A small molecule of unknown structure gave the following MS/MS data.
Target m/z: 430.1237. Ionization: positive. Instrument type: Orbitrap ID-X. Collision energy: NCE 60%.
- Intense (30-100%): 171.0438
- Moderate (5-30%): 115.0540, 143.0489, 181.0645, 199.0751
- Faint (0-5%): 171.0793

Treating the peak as [M+H]+ leaves a neutral of 430.1237 - 1.0073 = 429.1164 Da.
Elemental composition C21H20FN3O4S (+1.3 ppm, RDBE 13), picked from 112 formulas within 5 ppm.
Formulas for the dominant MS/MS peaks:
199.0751 C13H11O2+, loss of C8H10FN3O2S
181.0645 C13H9O+, loss of C8H12FN3O3S
171.0438 C11H7O2+, loss of C10H14FN3O2S
143.0489 C10H7O+, loss of C11H14FN3O3S
115.0540 C9H7+, loss of C12H14FN3O4S
Substructures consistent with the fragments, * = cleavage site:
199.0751 *C(=O)c1c(OCC)ccc2ccccc12
171.0438 *Oc1ccc2ccccc2c1C(*)=O
143.0489 *Oc1ccc2ccccc2c1*
So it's CCOc1ccc2ccccc2c1C(=O)Nc1cc2c(cc1F)N(C)S(=O)(=O)N2C, which fits C21H20FN3O4S.
